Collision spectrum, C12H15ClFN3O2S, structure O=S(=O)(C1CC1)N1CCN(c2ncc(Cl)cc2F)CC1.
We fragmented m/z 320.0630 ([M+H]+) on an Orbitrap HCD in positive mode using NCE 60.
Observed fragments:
medium: [132.0008 [C5H4ClFN+]	159.0118 [C6H5ClFN2+]	171.0120 [C7H5ClFN2+]	173.0276 [C7H7ClFN2+]	200.0387 [C8H8ClFN3+]]
tall: [68.0491 [C4H6N+]	69.0569 [C4H7N+]	147.0117 [C5H5ClFN2+]]
